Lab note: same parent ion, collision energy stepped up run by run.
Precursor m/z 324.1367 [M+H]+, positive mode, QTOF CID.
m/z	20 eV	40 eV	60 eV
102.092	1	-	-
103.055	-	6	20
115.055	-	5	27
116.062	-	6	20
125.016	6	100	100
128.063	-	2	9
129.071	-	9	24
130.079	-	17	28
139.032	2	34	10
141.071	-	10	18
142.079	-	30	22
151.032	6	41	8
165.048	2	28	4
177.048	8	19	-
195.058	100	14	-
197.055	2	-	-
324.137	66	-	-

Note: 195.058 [C11H12ClO+] is the top peak at low CE, replaced by 125.016 [C7H6Cl+] once the energy is high.
Question: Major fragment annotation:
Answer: 195.058 C11H12ClO+; 177.048 C11H10Cl+; 165.048 C10H10Cl+; 151.032 C9H8Cl+; 142.079 C11H10+; 141.071 C11H9+; 139.032 C8H8Cl+; 130.079 C10H10+
Question: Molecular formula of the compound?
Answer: C17H22ClNO3
Question: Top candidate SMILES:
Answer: CCOC1CN(C(=O)C2(c3ccccc3Cl)CCOCC2)C1
Question: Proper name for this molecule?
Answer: 1-[4-(2-chlorophenyl)oxane-4-carbonyl]-3-ethoxyazetidine
